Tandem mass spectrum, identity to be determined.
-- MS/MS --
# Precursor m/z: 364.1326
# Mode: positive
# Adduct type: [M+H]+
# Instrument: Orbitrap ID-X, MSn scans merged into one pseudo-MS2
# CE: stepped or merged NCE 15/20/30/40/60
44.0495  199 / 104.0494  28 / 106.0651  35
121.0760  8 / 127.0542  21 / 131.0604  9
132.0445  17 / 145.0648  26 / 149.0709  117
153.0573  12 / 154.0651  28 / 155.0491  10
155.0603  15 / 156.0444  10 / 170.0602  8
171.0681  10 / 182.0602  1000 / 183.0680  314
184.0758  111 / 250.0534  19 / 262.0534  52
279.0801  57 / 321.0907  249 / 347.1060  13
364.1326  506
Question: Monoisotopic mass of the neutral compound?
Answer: 363.1253
Question: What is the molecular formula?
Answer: C17H21N3O4S
Question: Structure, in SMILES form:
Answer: O=C(CC(C)N)NCc1cccnc1Oc1cccc(S(C)(=O)=O)c1
